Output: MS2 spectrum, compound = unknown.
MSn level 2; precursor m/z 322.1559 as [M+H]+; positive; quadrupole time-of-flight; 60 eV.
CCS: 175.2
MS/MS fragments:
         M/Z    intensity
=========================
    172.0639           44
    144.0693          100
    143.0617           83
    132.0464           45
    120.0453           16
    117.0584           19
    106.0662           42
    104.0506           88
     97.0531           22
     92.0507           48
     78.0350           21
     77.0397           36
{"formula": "C19H19N3O2", "groups": "amide, aniline nitrogen, benzene ring", "smiles": "Cc1cc(CNc2cccc(C(=O)N(C)c3ccccc3)c2)no1"}
